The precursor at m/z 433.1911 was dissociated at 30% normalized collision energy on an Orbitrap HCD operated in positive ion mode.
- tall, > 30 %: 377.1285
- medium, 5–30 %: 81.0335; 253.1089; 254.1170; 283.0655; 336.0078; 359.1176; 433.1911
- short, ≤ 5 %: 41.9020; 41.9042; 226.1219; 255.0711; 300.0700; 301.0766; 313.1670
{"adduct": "[M+H]+", "precursor_ion": "C21H29N4O4S+", "neutral_losses": "C4H8 (butene) to 377.1285", "formula": "C21H28N4O4S", "groups": "methoxy; aniline nitrogen; benzene ring; pyridine; pyrazole", "smiles": "COCCOc1cc2nccc(Nc3n[nH]c(C)c3C)c2cc1S(=O)(=O)C(C)(C)C", "name": "RIP2 kinase inhibitor 2"}
